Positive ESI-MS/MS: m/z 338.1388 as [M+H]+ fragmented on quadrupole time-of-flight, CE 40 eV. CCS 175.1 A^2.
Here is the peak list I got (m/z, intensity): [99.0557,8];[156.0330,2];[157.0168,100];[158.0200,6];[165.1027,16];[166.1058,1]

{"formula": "C15H20ClN5O2", "smiles": "Cc1nnc(CC2CCC(NC(=O)c3nn(C)c(C)c3Cl)C2)o1"}
